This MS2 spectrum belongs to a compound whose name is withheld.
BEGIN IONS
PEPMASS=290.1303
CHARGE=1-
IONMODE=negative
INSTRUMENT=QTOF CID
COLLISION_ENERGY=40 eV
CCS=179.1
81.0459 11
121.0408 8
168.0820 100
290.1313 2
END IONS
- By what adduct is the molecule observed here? [M-H]-
- What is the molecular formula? C18H17N3O
- Structure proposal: Cc1cnn(CC(=O)Nc2ccc(-c3ccccc3)cc2)c1
- What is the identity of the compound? N-{[1,1'-biphenyl]-4-yl}-2-(4-methyl-1H-pyrazol-1-yl)acetamide
